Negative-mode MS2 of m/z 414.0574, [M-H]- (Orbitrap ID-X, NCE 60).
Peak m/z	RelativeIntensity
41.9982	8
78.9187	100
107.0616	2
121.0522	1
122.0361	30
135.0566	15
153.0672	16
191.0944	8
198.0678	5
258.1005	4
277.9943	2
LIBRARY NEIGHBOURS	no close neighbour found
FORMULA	C18H18BrN5O2
FRAGMENTS	258.1005 C12H12N5O2-, 198.0678 C11H8N3O-, 191.0944 C9H11N4O-, 135.0566 C7H7N2O-, 122.0361 C5H4N3O-, 78.9187 Br-, 41.9982 CNO-
SMILES	CCCc1cc(=O)nc(-n2nc(C)cc2NC(=O)c2ccccc2Br)[nH]1
